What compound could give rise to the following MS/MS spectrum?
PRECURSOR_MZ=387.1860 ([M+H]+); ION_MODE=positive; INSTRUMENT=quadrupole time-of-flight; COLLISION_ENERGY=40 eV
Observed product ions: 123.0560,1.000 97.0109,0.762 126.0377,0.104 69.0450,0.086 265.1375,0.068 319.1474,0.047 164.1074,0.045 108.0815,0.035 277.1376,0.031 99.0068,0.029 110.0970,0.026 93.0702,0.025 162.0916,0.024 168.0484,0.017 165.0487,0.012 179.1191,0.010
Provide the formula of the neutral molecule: C20H26N4O2S
Putative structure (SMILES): CC(=O)N(Cc1ccsc1)C1CC12CCN(C(=O)CCn1cccn1)CC2
